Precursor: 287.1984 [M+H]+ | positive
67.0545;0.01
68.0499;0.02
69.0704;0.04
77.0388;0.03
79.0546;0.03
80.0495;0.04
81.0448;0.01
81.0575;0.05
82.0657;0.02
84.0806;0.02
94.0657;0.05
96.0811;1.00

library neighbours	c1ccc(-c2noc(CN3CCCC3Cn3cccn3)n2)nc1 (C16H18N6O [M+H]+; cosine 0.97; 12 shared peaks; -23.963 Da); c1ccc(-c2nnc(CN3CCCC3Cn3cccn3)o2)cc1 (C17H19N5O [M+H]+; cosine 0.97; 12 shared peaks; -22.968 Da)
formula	C15H22N6
precursor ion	C15H23N6+
groups	tertiary amine, pyrrolidine, pyrazole
smiles	Cn1c(CN2CCCC2Cn2cccn2)nnc1C1CC1
instrument	Bruker timsTOF Pro 2
collision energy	60 eV
ccs	167.6
